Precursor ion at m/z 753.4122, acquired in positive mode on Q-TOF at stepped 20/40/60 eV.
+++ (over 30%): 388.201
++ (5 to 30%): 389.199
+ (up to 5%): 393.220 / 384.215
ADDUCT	[2M+Na]+
FORMULA	C22H27N3O2
